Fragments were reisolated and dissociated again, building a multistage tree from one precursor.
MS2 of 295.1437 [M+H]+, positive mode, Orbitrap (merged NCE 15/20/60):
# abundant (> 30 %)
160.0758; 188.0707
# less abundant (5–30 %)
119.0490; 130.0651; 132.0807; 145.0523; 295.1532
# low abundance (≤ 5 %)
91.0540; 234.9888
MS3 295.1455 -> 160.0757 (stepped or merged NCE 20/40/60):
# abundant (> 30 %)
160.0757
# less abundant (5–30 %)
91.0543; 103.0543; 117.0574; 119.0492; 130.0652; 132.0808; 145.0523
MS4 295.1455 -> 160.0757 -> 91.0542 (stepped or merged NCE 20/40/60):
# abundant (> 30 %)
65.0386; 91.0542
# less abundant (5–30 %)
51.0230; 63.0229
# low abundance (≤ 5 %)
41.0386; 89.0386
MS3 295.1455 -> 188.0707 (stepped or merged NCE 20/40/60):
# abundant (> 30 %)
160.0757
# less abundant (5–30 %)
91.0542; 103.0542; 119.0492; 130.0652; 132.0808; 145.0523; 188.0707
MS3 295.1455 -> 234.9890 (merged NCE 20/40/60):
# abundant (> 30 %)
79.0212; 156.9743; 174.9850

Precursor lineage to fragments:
C18H19N2O2+ -(C8H9NO)-> C10H10NO+ -(C3H3NO)-> C7H7+
C18H19N2O2+ -(C7H9N)-> C11H10NO2+
FORMULA	C18H18N2O2
SMILES	O=C(CN1CCc2ccccc2C1=O)NCc1ccccc1
